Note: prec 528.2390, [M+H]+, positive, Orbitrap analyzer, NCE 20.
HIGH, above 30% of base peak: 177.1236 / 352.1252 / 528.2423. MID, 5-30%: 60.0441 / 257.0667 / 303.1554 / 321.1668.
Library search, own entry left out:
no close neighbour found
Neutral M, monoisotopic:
527.2326
Which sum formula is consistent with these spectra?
C20H37N3O13
Which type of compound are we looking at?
Organooxygen compounds / Carbohydrates and carbohydrate conjugates
Translate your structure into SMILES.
CNC1CC(N)C(O)C(OC2OC(CO)C(O)C3OC4(OC(C(N)CO)C(O)C(O)C4O)OC23)C1O
Annotated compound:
hygromycin b
From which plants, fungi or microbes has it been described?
Streptomyces hygroscopicus
